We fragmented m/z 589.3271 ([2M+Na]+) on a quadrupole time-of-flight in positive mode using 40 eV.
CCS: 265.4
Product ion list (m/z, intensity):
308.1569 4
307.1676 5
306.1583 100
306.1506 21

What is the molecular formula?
C17H21N3O
Which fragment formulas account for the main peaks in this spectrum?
306.1583 C17H21N3NaO+
